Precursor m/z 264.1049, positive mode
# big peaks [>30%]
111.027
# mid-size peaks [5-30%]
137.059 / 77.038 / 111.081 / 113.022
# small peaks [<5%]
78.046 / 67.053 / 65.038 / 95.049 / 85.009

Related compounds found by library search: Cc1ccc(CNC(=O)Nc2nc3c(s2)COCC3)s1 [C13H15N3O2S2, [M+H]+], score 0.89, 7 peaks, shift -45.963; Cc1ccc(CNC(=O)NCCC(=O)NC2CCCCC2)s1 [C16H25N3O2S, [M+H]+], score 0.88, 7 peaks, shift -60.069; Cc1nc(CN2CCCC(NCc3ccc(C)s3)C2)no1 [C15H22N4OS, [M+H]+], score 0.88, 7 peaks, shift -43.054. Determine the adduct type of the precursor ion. [M+H]+. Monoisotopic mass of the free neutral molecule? 263.0980. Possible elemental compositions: C14H17NO2S (-1.4 ppm), C8H16F3NO5 (-1.6 ppm), C9H12F3N5O (-6.7 ppm), C14H14FNO3 (+7.0 ppm), C10H13N7S (+8.8 ppm); 16 CHNOPSFCl formulas within 10 ppm. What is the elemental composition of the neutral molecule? C14H17NO2S. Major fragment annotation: 137.059 C8H9O2+, 111.027 C6H7S+, 77.038 C6H5+. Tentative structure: Cc1oc(C)c(C(=O)NC(C)c2cccs2)c1C. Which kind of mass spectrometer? Bruker timsTOF Pro 2. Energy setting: 40 eV. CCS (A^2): 157.9.
